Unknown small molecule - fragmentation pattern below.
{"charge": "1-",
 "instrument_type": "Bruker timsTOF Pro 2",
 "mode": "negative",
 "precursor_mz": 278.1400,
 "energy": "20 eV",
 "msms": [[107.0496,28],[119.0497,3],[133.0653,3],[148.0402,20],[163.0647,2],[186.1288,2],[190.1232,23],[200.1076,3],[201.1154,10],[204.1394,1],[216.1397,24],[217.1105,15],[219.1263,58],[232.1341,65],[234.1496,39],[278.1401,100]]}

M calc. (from [M-H]-): 278.1400 + 1.0073 = 279.1473 Da
10 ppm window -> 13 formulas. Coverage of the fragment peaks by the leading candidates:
C15H21NO4 +0.8 ppm, 90%
C8H21N7O2S -1.7 ppm, 60%
C8H18FN7O3 +6.3 ppm, 49%
Annotation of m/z 216.1397 as C14H18NO- requires C15H21NO4; C8H21N7O2S cannot supply it.
Note: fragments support C15H21NO4 best. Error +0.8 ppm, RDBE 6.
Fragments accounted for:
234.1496 C14H20NO2-, loss of carbon dioxide (CO2)
232.1341 C14H18NO2-, loss of formic acid (or H2O + CO) (CH2O2)
219.1263 C13H17NO2-, loss of C2H3O2
216.1397 C14H18NO-, loss of CH2O3
190.1232 C12H16NO-, loss of C3H4O3
148.0402 C8H6NO2-, loss of C7H14O2
107.0496 C7H7O-, loss of C8H13NO3
Compound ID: 2-[N-(2,2-dimethylpropyl)-1-(4-methoxyphenyl)formamido]acetic acid; molecular formula C15H21NO4; SMILES C(C(=O)O)N(CC(C)(C)C)C(=O)c1ccc(OC)cc1
